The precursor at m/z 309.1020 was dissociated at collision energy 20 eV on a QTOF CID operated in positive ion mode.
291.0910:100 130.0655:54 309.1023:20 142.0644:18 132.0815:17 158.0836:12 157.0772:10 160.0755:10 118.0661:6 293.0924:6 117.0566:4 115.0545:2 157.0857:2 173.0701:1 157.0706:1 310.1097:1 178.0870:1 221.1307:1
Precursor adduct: [M+H]+. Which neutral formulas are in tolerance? C13H22ClO4P (+1.0 ppm), C13H16N4O3S (+1.3 ppm), C11H18F2N4S2 (+2.0 ppm), C12H20O7S (+5.7 ppm), C11H13FN8S (-6.7 ppm); 55 CHNOPSFCl formulas within 10 ppm. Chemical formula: C13H16N4O3S. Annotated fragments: 291.0910 C13H15N4O2S+, 157.0772 C10H9N2+. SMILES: O=S(=O)(NCc1cn(-c2ccccc2CO)nn1)C1CC1.
